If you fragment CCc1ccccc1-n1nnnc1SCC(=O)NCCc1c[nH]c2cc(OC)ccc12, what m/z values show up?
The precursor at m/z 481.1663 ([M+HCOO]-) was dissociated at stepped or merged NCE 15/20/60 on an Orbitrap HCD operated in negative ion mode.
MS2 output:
145.076: 100
435.158: 21
261.068: 15
130.053: 13
219.058: 11
44.998: 9
205.054: 6
42.009: 5
392.141: 4
90.001: 3
231.112: 3
144.044: 2
